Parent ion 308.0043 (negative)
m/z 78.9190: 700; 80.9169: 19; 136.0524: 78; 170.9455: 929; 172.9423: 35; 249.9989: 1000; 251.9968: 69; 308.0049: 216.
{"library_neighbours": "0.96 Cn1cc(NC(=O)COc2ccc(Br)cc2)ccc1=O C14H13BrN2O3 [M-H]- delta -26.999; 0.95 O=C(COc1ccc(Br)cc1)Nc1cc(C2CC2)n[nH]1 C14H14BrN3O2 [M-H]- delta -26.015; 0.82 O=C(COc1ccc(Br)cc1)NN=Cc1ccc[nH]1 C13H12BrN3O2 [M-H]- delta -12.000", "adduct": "[M-H]-", "formula": "C12H12BrN3O2", "diagnostic_ions": "78.9190 = bromide", "groups": "amide, benzene ring, pyrazole, aryl bromide", "smiles": "Cc1cc(NC(=O)COc2ccc(Br)cc2)[nH]n1", "instrument": "Bruker timsTOF Pro 2", "collision_energy": "stepped 20/40/60 eV", "ccs": "164.7"}
